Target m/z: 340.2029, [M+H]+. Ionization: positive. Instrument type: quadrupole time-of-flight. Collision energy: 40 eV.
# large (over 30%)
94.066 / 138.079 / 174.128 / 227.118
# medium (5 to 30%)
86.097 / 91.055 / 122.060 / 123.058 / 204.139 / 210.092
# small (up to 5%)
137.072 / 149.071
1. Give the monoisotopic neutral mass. 339.1947
2. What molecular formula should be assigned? C20H25N3O2
3. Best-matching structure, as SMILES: Cn1ccc(CNC(C(=O)N2CCCCC2)c2ccccc2)cc1=O
